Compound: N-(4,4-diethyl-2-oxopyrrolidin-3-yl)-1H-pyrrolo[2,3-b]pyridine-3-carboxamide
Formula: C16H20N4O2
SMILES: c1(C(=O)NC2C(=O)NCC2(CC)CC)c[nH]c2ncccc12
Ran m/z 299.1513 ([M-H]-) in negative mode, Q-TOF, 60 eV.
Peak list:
strong (>30%): 117.046 [C7H5N2-]
medium (5-30%): 116.037 [C7H4N2-] 142.040 [C8H4N3-]
weak (<5%): 115.030 [C7H3N2-] 155.119 [C8H15N2O-]
